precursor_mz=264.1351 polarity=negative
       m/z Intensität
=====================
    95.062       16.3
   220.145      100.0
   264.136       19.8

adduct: [M-H]-
candidate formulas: C13H19N3O3 (-1.0 ppm), C11H24NO4P (-7.2 ppm), C11H18F3N3O (+8.2 ppm), C9H15N9O (+9.1 ppm); 10 CHNOPSFCl formulas within 10 ppm
formula: C13H19N3O3
fragments: 220.145 C12H18N3O-; 95.062 C5H7N2-
smiles: Cc1cc(C(=O)N2CCCCC2CC(=O)O)nn1C
name: 2-[1-(1,5-dimethyl-1H-pyrazole-3-carbonyl)piperidin-2-yl]acetic acid
instrument: Bruker timsTOF Pro 2
collision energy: 20/40 eV combined
ccs: 168.7
